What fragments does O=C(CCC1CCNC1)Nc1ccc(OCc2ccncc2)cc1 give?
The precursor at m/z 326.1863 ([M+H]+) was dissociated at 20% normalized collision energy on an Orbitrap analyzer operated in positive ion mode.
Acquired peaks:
+++, > 30 %	126.0913 [C7H12NO+], 201.1023 [C12H13N2O+], 326.1865 [C19H24N3O2+]
++, 5–30 %	82.0651 [C5H8N+], 93.0573 [C6H7N+], 94.0651 [C6H8N+]
+, ≤ 5 %	109.0523 [C6H7NO+], 227.1187 [C14H15N2O+], 241.0974 [C14H13N2O2+]
